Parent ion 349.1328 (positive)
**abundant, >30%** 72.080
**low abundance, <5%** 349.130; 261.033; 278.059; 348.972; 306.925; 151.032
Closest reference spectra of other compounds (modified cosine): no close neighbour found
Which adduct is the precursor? [M+H]+
Best-fit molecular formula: C16H20N4O3S
Molecular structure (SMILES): Cc1cc(C(=O)Nc2sc3c(c2C(N)=O)CCN(C(C)C)C3)no1
Which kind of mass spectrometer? Orbitrap ID-X
Which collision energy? NCE 30
